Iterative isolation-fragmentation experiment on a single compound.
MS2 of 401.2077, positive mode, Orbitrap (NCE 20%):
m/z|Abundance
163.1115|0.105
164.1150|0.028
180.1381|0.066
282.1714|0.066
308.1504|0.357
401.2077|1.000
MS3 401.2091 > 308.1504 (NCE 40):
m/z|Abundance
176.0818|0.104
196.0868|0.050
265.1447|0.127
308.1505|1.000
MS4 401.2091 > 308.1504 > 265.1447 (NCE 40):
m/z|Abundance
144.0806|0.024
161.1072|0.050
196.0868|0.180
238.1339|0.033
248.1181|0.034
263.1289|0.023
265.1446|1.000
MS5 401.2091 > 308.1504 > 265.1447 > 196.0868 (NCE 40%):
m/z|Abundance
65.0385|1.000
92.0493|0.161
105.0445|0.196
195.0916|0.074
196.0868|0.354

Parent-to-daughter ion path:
C23H25N6O+ -(C6H7N)-> C17H18N5O+ -(CHNO)-> C16H17N4+ -(C4H7N)-> C12H10N3+
What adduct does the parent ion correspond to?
[M+H]+
Molecular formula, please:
C23H24N6O
Connectivity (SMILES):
O=C(Nc1ccccc1)N1CCC(Nc2nc(-c3cccnc3)nc3c2CCC3)C1
